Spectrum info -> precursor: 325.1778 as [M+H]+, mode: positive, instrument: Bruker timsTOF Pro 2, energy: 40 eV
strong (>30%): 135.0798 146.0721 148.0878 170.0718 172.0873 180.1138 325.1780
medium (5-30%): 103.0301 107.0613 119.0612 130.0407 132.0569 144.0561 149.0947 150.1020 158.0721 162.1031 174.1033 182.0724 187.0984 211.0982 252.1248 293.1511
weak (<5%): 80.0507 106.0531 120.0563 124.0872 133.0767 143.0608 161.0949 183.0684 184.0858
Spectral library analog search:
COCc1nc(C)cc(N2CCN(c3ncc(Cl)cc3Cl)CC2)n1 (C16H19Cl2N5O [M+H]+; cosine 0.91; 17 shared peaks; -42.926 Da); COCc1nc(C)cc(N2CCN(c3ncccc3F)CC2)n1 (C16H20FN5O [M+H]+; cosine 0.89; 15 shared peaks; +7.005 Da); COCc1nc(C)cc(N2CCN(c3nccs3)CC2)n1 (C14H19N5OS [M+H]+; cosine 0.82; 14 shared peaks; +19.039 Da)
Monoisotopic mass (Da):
324.1699
Formula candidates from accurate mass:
C14H29FN2OS2 (0.0 ppm), C17H20N6O (+2.0 ppm), C16H24F4O2 (-2.2 ppm), C9H24N8O3S (+4.1 ppm), C14H24N6OS (-8.4 ppm); 35 CHNOPSFCl formulas within 10 ppm
Candidate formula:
C17H20N6O
Can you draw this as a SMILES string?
c1(N2CCN(c3cc(C)nc(COC)n3)CC2)cccc(C#N)n1
